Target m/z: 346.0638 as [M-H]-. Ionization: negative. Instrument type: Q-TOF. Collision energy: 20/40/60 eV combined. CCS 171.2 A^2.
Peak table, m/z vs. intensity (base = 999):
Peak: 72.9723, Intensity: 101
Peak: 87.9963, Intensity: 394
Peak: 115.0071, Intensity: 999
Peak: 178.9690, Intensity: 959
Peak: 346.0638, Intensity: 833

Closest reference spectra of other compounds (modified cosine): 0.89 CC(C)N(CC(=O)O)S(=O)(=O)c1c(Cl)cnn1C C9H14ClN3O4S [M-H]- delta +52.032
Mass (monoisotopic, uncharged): 347.0707
Candidate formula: C13H18ClN3O4S
State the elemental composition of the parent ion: C13H17ClN3O4S-
What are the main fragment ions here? 178.9690 C4H4ClN2O2S-
Substructures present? carboxylic acid, sulfonamide, pyrrolidine, pyrazole, aryl chloride
Enter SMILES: Cn1ncc(Cl)c1S(=O)(=O)N1C(C(=O)O)CC2CCCCC21
